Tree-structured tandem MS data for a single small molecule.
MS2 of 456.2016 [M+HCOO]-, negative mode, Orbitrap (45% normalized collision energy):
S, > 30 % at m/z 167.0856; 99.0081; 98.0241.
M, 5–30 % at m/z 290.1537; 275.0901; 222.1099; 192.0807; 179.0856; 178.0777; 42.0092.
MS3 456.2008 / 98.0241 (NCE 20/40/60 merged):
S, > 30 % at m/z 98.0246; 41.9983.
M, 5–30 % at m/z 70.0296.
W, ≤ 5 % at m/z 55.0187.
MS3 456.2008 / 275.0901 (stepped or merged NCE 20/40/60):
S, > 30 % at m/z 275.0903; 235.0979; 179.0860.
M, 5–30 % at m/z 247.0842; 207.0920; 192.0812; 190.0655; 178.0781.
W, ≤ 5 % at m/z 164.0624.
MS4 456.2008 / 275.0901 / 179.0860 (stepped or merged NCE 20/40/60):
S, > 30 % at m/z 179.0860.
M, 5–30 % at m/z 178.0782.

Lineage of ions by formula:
C25H30NO7-, minus C21H26O5 gives C4H4NO2-
- So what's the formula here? C24H29NO5
- Molecule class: Benzene and substituted derivatives / Biphenyls and derivatives
- Report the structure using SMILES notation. CCOC(=O)C(C)CC(Cc1ccc(-c2ccccc2)cc1)NC(=O)CCC(=O)O
- What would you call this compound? Sacubitril
